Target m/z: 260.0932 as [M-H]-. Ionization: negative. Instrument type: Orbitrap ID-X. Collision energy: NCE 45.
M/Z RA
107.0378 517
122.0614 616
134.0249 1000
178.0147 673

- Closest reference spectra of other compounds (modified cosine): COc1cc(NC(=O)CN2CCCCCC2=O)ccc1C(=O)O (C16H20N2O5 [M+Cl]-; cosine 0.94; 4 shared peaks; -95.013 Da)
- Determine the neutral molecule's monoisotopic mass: 261.1001
- Write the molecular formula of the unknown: C14H15NO4
- Fragmentation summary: 178.0147 C8H4NO4-; 134.0249 C7H4NO2-; 122.0614 C7H8NO-; 107.0378 C6H5NO-
- Name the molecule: 4-(cyclopent-3-ene-1-amido)-2-methoxybenzoic acid
- Elucidated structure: COc1cc(NC(=O)C2CC=CC2)ccc1C(=O)O
